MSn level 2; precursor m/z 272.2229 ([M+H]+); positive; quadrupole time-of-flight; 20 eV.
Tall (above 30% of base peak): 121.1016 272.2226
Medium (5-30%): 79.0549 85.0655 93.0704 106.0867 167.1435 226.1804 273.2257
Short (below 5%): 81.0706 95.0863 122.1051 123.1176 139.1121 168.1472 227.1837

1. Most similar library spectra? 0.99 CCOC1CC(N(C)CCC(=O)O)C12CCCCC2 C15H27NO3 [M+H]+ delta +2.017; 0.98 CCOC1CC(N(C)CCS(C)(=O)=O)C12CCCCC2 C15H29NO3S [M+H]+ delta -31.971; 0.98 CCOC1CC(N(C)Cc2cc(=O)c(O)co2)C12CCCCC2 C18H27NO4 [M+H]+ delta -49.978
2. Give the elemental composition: C15H29NO3
3. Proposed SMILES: O(C)CC(O)CNC1CC(OCC)C12CCCCC2
